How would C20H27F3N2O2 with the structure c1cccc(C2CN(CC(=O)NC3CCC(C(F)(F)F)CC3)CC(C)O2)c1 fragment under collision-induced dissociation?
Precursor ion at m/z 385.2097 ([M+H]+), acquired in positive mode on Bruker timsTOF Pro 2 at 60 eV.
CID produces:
190.1229 | 21; 172.1123 | 18; 160.1128 | 88; 144.0812 | 30; 132.0812 | 60; 131.0702 | 42; 130.0658 | 78; 128.0626 | 29; 118.0656 | 38; 117.0579 | 35; 115.0548 | 32; 111.0609 | 22; 105.0700 | 97; 103.0544 | 20; 91.0544 | 56; 70.0652 | 100
CCS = 201.8
